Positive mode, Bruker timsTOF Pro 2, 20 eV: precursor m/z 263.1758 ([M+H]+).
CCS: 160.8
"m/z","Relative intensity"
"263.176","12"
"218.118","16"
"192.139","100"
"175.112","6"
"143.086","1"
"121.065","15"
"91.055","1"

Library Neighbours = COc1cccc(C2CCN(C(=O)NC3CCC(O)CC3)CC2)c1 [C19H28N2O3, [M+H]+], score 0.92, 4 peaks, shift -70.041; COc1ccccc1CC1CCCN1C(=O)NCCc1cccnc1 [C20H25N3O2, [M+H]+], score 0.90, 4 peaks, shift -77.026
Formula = C15H22N2O2
Fragments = 218.118 C13H16NO2+, 192.139 C12H18NO+, 175.112 C12H15O+, 121.065 C8H9O+
Smiles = CCNC(=O)N1CCCC1Cc1ccccc1OC
Name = N-ethyl-2-[(2-methoxyphenyl)methyl]pyrrolidine-1-carboxamide
